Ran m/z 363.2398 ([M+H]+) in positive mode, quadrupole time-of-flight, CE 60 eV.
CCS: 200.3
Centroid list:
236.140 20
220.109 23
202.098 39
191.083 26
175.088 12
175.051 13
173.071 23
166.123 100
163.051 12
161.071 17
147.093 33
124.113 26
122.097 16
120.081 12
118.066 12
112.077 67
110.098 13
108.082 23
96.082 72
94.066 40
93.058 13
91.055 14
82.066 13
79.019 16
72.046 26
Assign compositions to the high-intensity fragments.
202.098 C11H12N3O+; 166.123 C10H16NO+; 112.077 C6H10NO+; 96.082 C6H10N+; 94.066 C6H8N+
Composition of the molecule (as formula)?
C19H30N4O3
RDBE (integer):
7
Write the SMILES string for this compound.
CN(C)C(=O)c1cc2n(n1)CC1(CCN(CC(OC)C3CC3)CC1)OC2
